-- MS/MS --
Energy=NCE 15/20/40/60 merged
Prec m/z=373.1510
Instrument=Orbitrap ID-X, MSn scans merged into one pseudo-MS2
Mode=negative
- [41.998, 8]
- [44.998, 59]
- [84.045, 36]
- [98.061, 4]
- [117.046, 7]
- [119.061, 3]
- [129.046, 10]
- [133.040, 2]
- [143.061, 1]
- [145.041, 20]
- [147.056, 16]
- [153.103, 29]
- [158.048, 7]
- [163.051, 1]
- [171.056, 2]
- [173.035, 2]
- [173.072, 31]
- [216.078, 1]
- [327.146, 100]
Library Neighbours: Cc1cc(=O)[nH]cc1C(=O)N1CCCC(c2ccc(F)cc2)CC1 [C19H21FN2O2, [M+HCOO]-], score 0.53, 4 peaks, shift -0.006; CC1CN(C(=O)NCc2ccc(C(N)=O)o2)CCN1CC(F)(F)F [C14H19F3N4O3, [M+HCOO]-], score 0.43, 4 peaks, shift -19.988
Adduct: [M+HCOO]-
Formula: C17H20N4O3
Neutral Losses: CH2O2 (formic acid from the adduct) to 327.146
Diagnostic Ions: 41.998 = cyanate
Smiles: O=C(C1CC1)N1CCN(C(=O)C2CC(=O)Nc3ncccc32)CC1
